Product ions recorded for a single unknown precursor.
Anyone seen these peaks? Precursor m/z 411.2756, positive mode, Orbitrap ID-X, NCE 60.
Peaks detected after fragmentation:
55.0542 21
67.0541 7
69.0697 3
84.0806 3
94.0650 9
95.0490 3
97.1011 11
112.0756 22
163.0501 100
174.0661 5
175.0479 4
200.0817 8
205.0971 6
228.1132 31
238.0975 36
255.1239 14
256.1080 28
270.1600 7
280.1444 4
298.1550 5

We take [M+H]+, so the intact neutral weighs 411.2756 - 1.0073 = 410.2683 Da.
Formula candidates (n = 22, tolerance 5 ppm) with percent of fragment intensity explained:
C15H36FN8O2P +0.1 ppm, 50%
C24H34N4O2 +0.4 ppm, 99%
C21H35FN4O3 -2.4 ppm, 57%
C19H35ClN8 +2.4 ppm, 45%
C22H39N2O3P -3.7 ppm, 57%
Looks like C24H34N4O2 is the answer: fragments fit, +0.4 ppm, RDBE 10.
Peak-by-peak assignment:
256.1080 C14H14N3O2+, loss of C10H21N
255.1239 C14H15N4O+, loss of C10H20O
238.0975 C14H12N3O+, loss of C10H23NO
228.1132 C13H14N3O+, loss of C11H21NO
112.0756 C6H10NO+, loss of C18H25N3O
97.1011 C7H13+, loss of C17H22N4O2
55.0542 C4H7+, loss of C20H28N4O2
Rough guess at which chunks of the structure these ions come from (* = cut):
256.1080 *Oc1nc2ccccc2nc1N1CCCC(C(*)=O)C1
255.1239 *NC(=O)C1CCCN(c2nc3ccccc3nc2*)C1
238.0975 *C(=O)C1CCCN(c2nc3ccccc3nc2*)C1
112.0756 *C(=O)C1CCCN(*)C1
Top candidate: N-(2-methylcyclohexyl)-1-(3-propoxyquinoxalin-2-yl)piperidine-3-carboxamide, C24H34N4O2, SMILES CCCOc1nc2ccccc2nc1N1CCCC(C(=O)NC2CCCCC2C)C1
